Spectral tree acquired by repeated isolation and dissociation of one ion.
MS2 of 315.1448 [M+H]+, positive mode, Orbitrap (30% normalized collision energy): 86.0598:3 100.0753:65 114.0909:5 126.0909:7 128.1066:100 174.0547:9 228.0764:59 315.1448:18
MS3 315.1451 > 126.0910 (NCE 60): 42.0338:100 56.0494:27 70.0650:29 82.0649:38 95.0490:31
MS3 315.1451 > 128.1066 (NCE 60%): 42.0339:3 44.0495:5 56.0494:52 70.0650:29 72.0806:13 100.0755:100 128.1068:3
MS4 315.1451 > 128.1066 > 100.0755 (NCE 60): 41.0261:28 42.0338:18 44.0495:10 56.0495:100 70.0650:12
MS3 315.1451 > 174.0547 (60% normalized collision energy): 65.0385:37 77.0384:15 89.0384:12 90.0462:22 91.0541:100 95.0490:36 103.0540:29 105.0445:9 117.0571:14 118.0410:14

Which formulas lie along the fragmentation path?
C16H19N4O3+ -(C9H7N3O2)-> C7H12NO+
C16H19N4O3+ -(C9H5N3O2)-> C7H14NO+ -(C2H4)-> C5H10NO+
Formula: C16H18N4O3
Smiles: O=c1oc2ccccc2c2c1nnn2CCCN1CCOCC1
Name: 1-[3-(4-morpholinyl)propyl]chromeno[3,4-d][1,2,3]triazol-4(1H)-one
